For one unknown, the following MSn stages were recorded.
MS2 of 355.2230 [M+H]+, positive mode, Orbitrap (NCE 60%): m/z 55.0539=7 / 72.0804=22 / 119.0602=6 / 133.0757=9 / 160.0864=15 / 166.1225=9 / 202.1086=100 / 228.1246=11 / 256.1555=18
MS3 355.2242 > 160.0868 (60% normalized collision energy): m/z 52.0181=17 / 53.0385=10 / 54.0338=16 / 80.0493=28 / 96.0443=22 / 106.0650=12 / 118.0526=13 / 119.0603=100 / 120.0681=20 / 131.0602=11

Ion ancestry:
C19H27N6O+ -(C10H17N3O)-> C9H10N3+
FORMULA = C19H26N6O
SMILES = Cc1cc(C)n(-c2cncc(N3CCC(C(=O)N4CCCC4)CC3)n2)n1
